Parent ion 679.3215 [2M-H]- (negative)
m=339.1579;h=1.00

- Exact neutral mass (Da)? 340.1648
- Composition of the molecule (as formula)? C17H20N6O2
- Elemental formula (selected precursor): C34H39N12O4-
- Fragment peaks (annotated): 339.1579 C17H19N6O2-
- MS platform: Bruker timsTOF Pro 2
- Which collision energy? 20 eV
- CCS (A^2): 258.8
